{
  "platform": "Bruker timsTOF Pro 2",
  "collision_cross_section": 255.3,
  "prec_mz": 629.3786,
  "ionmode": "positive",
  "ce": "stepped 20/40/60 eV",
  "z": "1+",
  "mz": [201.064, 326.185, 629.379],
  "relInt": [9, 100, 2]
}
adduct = [2M+Na]+
formula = C17H25N3O2
precursor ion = C34H50N6NaO4+
smiles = Cc1ccc(CNC(=O)N2CC3CCCC(C3)C2)c(=O)n1C
